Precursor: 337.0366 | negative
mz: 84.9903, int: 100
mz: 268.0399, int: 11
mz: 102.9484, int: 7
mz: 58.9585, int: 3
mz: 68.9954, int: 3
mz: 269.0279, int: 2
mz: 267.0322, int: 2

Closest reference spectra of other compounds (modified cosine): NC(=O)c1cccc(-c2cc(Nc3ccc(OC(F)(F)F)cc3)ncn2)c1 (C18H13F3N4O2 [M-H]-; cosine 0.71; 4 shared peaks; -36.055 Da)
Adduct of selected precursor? [M-H]-
Provide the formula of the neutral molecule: C16H10ClF3N2O
Formula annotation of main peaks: 84.9903 CF3O-
SMILES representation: FC(F)(F)Oc1ccc(Nc2ccc3cccc(Cl)c3n2)cc1
Which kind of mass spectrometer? Orbitrap ID-X
CE: NCE 60
